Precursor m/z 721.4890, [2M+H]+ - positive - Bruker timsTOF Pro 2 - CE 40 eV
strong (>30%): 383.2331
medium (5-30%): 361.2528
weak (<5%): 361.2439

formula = C21H32N2O3
precursor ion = C42H65N4O6+
